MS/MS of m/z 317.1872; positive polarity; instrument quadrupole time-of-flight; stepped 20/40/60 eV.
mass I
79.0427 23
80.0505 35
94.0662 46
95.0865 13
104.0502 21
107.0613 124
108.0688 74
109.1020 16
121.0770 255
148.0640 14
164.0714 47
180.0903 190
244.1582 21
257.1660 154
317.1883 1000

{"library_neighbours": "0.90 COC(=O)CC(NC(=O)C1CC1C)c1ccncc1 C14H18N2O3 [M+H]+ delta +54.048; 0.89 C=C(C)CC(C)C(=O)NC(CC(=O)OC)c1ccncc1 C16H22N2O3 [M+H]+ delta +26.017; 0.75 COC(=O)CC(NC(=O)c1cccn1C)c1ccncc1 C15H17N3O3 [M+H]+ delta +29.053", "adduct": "[M+H]+", "neutral_mass": "316.1787", "candidate_formulas": "C18H24N2O3 (+3.9 ppm), C16H21FN6 (-4.0 ppm), C8H22F2N8O3 (+5.2 ppm); 26 CHNOPSFCl formulas within 10 ppm", "formula": "C18H24N2O3", "groups": "ester, amide, methoxy, pyridine", "smiles": "C(CC(=O)OC)(NC(=O)CC1CC2CCC1C2)c1ccncc1"}
